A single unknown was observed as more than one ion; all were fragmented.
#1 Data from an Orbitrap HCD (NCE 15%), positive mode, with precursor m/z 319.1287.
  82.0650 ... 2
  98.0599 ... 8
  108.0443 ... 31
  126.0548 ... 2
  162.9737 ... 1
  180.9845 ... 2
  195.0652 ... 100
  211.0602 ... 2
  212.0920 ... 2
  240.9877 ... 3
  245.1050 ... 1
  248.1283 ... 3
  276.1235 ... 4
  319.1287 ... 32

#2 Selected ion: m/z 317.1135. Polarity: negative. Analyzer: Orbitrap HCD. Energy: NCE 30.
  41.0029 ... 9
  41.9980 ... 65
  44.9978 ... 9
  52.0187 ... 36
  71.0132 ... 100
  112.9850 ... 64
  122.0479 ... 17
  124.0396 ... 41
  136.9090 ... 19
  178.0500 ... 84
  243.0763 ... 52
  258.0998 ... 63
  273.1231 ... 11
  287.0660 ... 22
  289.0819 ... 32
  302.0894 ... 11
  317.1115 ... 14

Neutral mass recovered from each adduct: 318.1214 from 319.1287 as [M+H]+, 318.1208 from 317.1135 as [M-H]-.
{"formula": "C16H18N2O5", "fragments": "from the [M-H]- precursor, 258.0998 C14H14N2O3-, 243.0763 C13H11N2O3-, 178.0500 C9H8NO3-, 52.0187 C3H2N-, 41.9980 CNO-", "smiles": "COc1cc(C(=O)Nc2onc3c2CCC3)cc(OC)c1OC"}
